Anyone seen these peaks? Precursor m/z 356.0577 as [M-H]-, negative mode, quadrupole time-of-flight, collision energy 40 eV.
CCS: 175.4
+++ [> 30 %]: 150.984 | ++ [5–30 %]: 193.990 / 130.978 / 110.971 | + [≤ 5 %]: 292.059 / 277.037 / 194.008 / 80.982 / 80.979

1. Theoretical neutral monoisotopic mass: 357.0646
2. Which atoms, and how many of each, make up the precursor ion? C16H13F3NO3S-
3. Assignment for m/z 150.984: C5H2F3S-
4. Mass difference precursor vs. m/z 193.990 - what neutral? C10H10O2
5. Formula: C16H14F3NO3S
6. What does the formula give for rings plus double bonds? 9
7. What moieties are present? carboxylic acid; amide; benzene ring; thiophene; trifluoromethyl
8. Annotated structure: CC(CNC(=O)c1cscc1C(F)(F)F)(C(=O)O)c1ccccc1
9. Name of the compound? 2-methyl-2-phenyl-3-{[4-(trifluoromethyl)thiophen-3-yl]formamido}propanoic acid
